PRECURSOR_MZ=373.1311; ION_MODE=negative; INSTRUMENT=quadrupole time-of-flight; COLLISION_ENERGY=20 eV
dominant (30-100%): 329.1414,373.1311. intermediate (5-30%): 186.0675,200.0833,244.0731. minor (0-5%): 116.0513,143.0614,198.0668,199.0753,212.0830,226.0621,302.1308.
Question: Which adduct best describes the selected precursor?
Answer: [M-H]-
Question: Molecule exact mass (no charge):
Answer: 374.1379
Question: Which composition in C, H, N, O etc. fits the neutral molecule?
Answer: C21H18N4O3
Question: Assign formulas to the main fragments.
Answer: 329.1414 C20H17N4O-; 244.0731 C12H10N3O3-; 226.0621 C12H8N3O2-; 200.0833 C11H10N3O-; 186.0675 C10H8N3O-
Question: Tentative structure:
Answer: C(=O)(NC(Cc1c[nH]c2ccccc12)C(=O)O)c1ccc(-n2cccn2)cc1
